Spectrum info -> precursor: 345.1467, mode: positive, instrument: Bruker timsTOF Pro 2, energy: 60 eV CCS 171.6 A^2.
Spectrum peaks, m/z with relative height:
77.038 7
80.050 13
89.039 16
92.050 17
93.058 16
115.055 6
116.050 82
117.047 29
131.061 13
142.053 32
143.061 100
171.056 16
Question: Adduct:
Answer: [M+H]+
Question: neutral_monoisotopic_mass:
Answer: 344.1386
Question: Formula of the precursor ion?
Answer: C19H17N6O+
Question: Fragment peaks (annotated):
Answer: 171.056 C10H7N2O+; 143.061 C9H7N2+; 142.053 C9H6N2+; 92.050 C6H6N+; 89.039 C7H5+
Question: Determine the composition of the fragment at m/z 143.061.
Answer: C9H7N2+
Question: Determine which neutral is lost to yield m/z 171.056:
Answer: C9H10N4
Question: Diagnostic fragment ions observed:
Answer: 77.038 = phenyl
Question: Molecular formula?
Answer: C19H16N6O
Question: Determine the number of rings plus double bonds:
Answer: 15
Question: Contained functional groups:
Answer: amide; benzene ring; pyridine; pyrazole
Question: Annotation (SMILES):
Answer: O=C(Nc1ccn(Cc2ccncc2)n1)c1cccc(-n2cccn2)c1
